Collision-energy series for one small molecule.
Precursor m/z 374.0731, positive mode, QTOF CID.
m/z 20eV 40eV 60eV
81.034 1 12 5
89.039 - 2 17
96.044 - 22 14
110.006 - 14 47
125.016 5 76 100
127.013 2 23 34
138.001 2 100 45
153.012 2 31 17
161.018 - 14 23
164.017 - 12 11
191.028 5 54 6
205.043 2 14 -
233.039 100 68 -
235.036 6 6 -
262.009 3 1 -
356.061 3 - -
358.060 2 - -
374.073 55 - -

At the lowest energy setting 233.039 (C11H9N2O2S+) is the base peak; at the highest, 125.016 (C7H6Cl+) is.
PRECURSOR_TYPE:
[M+H]+
Interpreted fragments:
233.039 C11H9N2O2S+; 205.043 C10H9N2OS+; 191.028 C9H7N2OS+; 164.017 C8H6NOS+; 161.018 C8H5N2S+; 153.012 C6H5N2OS+; 138.001 C6H4NOS+; 125.016 C7H6Cl+
Predicted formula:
C18H16ClN3O2S
SMILES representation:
Cc1cc(CSc2ncccc2C(=O)NCc2cccc(Cl)c2)no1
